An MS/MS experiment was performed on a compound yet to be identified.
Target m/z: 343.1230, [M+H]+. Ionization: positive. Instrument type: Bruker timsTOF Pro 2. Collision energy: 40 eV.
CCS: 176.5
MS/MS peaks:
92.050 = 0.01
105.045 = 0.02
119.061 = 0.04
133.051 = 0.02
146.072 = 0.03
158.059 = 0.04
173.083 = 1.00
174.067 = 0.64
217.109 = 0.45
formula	C17H18N4O2S
smiles	c1ccn(-c2c(C(=O)NCCS(=O)c3ccccc3)cnn2C)c1
